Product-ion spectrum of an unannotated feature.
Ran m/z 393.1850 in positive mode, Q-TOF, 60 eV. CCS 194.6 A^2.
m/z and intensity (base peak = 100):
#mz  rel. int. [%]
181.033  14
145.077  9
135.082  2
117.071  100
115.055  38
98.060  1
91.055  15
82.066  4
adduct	[M+H]+
precursor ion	C20H29N2O4S+
fragments	181.033 C9H9O2S+, 145.077 C9H9N2+, 117.071 C9H9+, 115.055 C9H7+, 91.055 C7H7+, 82.066 C5H8N+
diagnostic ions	91.055 = benzyl/tropylium
formula	C20H28N2O4S
groups	amide, sulfonamide, benzene ring, piperidine
smiles	O=C(NCC1CCOC1)C1CCN(S(=O)(=O)c2ccc3c(c2)CCC3)CC1
